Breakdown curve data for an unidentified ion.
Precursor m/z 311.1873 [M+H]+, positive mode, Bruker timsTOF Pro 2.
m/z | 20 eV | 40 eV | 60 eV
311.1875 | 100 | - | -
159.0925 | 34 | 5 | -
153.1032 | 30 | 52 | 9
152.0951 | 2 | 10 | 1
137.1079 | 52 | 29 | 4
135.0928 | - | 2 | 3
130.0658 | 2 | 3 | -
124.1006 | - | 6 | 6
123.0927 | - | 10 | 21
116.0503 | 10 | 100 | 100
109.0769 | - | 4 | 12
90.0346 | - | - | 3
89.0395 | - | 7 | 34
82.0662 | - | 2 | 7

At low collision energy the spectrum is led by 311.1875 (C18H23N4O+); at high energy, 116.0503 (C8H6N+) takes over.
Composition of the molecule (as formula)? C18H22N4O. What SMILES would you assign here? Cc1nn(C)c(C)c1C1COCCN1Cc1ccc(C#N)cc1.
